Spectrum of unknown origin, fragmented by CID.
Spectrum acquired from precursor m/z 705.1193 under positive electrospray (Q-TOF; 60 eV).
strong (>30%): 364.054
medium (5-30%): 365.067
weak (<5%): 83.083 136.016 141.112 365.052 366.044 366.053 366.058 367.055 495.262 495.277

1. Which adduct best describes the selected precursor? [2M+Na]+
2. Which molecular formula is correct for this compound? C17H15N3OS2
3. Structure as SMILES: Cc1ccc(-c2nc(C(=O)Nc3nc4c(s3)CCC4)cs2)cc1
4. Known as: N-{4H,5H,6H-cyclopenta[d][1,3]thiazol-2-yl}-2-(4-methylphenyl)-1,3-thiazole-4-carboxamide
